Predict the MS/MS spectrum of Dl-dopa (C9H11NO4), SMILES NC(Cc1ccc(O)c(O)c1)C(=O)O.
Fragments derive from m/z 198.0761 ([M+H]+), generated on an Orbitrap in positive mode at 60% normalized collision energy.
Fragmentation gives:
152.0712 | 0.043 <C8H10NO2+> / 139.0395 | 0.038 / 135.0445 | 0.215 <C8H7O2+> / 134.0606 | 0.182 <C8H8NO+> / 111.0444 | 0.463 <C6H7O2+> / 109.0287 | 0.080 <C6H5O2+> / 107.0494 | 1.000 <C7H7O+> / 106.0654 | 0.202 <C7H8N+> / 95.0494 | 0.105 <C6H7O+> / 93.0337 | 0.165 <C6H5O+> / 91.0544 | 0.101 <C7H7+> / 89.0388 | 0.071 <C7H5+> / 81.0336 | 0.057 <C5H5O+> / 79.0543 | 0.293 <C6H7+> / 65.0387 | 0.306 <C5H5+>
